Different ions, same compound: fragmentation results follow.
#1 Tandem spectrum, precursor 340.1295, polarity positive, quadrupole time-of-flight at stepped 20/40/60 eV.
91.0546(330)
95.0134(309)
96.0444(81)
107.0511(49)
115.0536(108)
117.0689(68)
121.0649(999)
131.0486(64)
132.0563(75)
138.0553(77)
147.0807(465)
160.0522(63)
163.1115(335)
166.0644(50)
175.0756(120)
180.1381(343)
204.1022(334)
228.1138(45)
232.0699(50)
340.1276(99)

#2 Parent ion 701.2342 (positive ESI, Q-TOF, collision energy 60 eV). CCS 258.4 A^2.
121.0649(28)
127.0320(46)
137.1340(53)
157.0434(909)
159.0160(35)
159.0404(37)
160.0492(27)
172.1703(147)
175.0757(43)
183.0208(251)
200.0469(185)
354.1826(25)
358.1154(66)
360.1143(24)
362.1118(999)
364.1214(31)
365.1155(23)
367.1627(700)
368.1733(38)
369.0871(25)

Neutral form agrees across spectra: 339.1222 from 340.1295 as [M+H]+, 339.1225 from 701.2342 as [2M+Na]+.
- Proposed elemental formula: C18H17N3O4
- Give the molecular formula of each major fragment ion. from the [M+H]+ precursor, 204.1022 C12H14NO2+, 175.0756 C11H11O2+, 147.0807 C10H11O+, 121.0649 C8H9O+, 91.0546 C7H7+
- Inferred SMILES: COc1ccc(C2CC2C(=O)NCc2noc(-c3ccco3)n2)cc1
